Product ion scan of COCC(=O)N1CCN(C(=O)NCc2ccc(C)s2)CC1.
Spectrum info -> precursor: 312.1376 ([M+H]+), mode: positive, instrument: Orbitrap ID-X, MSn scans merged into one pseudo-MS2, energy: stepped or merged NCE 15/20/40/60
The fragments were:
41.0386(0.04)
44.9793(0.10)
45.0335(0.04)
51.0229(0.07)
58.9949(0.13)
65.0385(0.04)
67.0541(0.19)
77.0385(0.07)
78.0463(0.17)
95.0490(0.07)
111.0262(1.00)
159.1127(0.06)
